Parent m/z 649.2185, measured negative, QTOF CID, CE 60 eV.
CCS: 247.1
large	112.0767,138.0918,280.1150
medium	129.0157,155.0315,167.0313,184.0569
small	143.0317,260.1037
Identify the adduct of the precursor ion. [2M-H]-
What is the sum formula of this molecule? C16H17F2NO4
Rings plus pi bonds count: 8
Compound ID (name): 1-[(6,8-difluoro-3,4-dihydro-2H-1-benzopyran-3-yl)carbamoyl]cyclopentane-1-carboxylic acid
Write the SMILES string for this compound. C1(C(=O)O)(C(=O)NC2COc3c(F)cc(F)cc3C2)CCCC1
